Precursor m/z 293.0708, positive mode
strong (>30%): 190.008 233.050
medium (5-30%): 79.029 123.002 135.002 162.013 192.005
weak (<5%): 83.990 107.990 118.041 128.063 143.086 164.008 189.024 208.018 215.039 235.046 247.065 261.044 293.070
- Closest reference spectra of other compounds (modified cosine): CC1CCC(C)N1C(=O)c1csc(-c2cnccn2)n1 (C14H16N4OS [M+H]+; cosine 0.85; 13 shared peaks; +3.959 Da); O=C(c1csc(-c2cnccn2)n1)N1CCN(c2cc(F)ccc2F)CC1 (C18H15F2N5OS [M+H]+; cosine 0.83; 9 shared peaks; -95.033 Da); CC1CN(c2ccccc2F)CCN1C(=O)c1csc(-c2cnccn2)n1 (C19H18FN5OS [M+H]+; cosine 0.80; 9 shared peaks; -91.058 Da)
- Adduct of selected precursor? [M+H]+
- Monoisotopic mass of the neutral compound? 292.0630
- Possible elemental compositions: C12H12N4O3S (+1.8 ppm), C11H14ClFN2O4 (+3.1 ppm), C17H9FN2O2 (-4.4 ppm), C7H18FN2O5PS (-7.8 ppm); 58 CHNOPSFCl formulas within 10 ppm
- Write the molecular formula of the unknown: C12H12N4O3S
- Calculated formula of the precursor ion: C12H13N4O3S+
- Peak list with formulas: 247.065 C11H11N4OS+, 233.050 C10H9N4OS+, 215.039 C10H7N4S+, 190.008 C8H4N3OS+, 162.013 C7H4N3S+, 135.002 C6H3N2S+, 123.002 C5H3N2S+, 79.029 C4H3N2+
- Losses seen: CH2O2 (formic acid (or H2O + CO)) to 247.065
- RDBE: 9
- Substructures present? ester, amide, methoxy, thiazole
- Proposed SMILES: COC(=O)C(C)NC(=O)c1csc(-c2cnccn2)n1
- Which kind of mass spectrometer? Bruker timsTOF Pro 2
- Collision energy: 20/40/60 eV combined
- Collision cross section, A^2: 164.1
